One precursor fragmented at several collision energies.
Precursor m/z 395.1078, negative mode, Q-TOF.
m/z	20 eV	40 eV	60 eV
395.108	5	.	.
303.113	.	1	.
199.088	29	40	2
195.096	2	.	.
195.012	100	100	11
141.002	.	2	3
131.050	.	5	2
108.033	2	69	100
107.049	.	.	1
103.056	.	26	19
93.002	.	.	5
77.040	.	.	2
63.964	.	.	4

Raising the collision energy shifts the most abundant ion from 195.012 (C9H7O3S-) to 108.033 (C5H4N2O-).
What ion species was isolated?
[M-H]-
Proposed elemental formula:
C21H20N2O4S
Putative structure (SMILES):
CCS(=O)(=O)c1ccccc1C(=O)Nc1ccc(Oc2ccc(C)cc2)nc1
